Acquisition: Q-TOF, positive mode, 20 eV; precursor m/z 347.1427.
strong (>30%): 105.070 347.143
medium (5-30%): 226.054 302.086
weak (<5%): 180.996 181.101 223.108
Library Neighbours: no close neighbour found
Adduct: [M+H]+
Candidate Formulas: C18H22N2O3S (+0.9 ppm), C15H23FN2O4S (-2.4 ppm), C13H20ClFN6O2 (+9.8 ppm); 77 CHNOPSFCl formulas within 10 ppm
Formula: C18H22N2O3S
Fragments: 302.086 C16H16NO3S+, 226.054 C10H12NO3S+, 105.070 C8H9+
Neutral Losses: C2H7N (dimethylamine or ethylamine) to 302.086
Rdbe: 9
Smiles: CCNS(=O)(=O)c1ccc(CC(=O)NCc2cccc(C)c2)cc1
